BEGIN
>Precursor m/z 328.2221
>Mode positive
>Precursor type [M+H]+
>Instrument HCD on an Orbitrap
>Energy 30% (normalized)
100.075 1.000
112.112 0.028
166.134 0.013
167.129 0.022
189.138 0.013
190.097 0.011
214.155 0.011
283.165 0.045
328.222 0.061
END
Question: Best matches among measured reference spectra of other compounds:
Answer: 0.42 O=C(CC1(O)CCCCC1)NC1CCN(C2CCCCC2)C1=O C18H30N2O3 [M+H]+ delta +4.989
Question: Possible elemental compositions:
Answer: C9H26FN9O3 (+1.7 ppm), C14H31F2N3OS (-2.3 ppm), C16H29N3O4 (-3.0 ppm); 9 CHNOPSFCl formulas within 5 ppm
Question: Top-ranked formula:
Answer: C16H29N3O4
Question: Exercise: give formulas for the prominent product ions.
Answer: 283.165 C14H23N2O4+, 100.075 C5H10NO+
Question: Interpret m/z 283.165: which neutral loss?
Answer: C2H7N
Question: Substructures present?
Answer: carboxylic acid, amide, tertiary amine, piperazine, morpholine
Question: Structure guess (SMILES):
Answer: CC(C)CC(C(=O)O)N1CCN(C(=O)CN2CCOCC2)CC1
